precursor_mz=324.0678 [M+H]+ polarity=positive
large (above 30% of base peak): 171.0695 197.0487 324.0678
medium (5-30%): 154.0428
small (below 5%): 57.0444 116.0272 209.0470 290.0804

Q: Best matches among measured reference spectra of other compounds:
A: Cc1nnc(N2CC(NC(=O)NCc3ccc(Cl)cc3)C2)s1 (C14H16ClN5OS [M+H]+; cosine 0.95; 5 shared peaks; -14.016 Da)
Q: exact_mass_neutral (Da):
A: 323.0608
Q: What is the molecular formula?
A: C13H14ClN5OS
Q: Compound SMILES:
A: Cc1nnc(N2CC(NC(=O)Nc3cccc(Cl)c3)C2)s1
Q: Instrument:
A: Orbitrap ID-X
Q: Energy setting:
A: 20% (normalized)
